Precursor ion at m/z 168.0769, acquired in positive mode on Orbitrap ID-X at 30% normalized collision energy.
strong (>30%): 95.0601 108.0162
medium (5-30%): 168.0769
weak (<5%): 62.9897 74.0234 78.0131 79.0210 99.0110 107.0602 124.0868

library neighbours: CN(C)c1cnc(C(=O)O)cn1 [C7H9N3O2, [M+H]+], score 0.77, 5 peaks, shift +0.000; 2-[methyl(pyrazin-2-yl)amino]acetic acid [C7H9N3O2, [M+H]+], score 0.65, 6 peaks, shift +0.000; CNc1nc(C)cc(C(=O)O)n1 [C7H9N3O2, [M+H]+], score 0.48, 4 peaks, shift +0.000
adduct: [M+H]+
neutral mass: 167.0695
candidate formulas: C7H9N3O2 (+0.9 ppm)
formula: C7H9N3O2
np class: Alkaloids > Histidine alkaloids
smiles: O=C(O)C1Cc2nc[nH]c2CN1
name: Spinacine
